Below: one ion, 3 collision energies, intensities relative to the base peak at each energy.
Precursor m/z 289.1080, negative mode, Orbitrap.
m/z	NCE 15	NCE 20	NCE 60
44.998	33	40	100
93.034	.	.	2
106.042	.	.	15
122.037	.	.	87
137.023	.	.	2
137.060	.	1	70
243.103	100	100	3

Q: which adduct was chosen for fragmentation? [M+HCOO]-. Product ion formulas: 243.103 C15H15O3-; 137.060 C8H9O2-; 122.037 C7H6O2-; 106.042 C7H6O-. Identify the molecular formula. C15H16O3. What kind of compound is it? Stilbenes. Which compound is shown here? Batatasin IV. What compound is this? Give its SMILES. COc1cc(O)cc(CCc2ccccc2O)c1.
